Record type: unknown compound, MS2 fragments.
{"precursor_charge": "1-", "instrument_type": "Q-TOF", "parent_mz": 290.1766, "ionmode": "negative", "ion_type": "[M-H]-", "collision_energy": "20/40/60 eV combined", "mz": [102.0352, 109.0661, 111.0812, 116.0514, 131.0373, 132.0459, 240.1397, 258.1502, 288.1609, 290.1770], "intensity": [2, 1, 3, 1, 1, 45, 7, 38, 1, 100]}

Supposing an [M-H]- ion, M works out to 290.1766 + 1.0073 = 291.1839 Da.
Note: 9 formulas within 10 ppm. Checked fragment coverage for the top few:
C10H25N7OS -0.9 ppm, 43%
C17H25NO3 +1.5 ppm, 93%
C11H26N5O2P +5.0 ppm, 51%
C10H22FN7O2 +6.8 ppm, 44%
The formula C17H25NO3 best accounts for the observed fragments, at +1.5 ppm and RDBE 6.
Annotated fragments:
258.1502 C16H20NO2-, loss of methanol (CH4O)
240.1397 C16H18NO-, loss of CH6O2
132.0459 C8H6NO-, loss of C9H18O2
111.0812 C7H11O-, loss of C10H13NO2
Possible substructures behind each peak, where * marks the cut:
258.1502 *Cc1ccccc1C(=O)NCC1(C)CCCCC1O
240.1397 *Cc1ccccc1C(=O)NCC1(C)CCCCC1*
111.0812 *C1(C)CCCCC1O
Our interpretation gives N-[(2-hydroxy-1-methylcyclohexyl)methyl]-2-(methoxymethyl)benzamide (C17H25NO3): COCc1ccccc1C(=O)NCC1(C)CCCCC1O
